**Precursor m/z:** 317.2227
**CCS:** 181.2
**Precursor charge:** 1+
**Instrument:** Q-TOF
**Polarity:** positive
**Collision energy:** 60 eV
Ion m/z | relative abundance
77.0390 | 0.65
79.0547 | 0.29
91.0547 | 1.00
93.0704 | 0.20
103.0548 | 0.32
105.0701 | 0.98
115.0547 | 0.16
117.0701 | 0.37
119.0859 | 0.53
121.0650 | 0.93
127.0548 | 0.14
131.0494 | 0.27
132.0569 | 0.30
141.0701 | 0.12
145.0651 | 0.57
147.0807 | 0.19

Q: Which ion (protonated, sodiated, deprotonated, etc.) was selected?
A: [M+H]+
Q: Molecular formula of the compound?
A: C19H28N2O2
Q: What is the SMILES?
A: CC(=O)N1CCC(NCc2ccc(C)cc2OCC2CC2)CC1
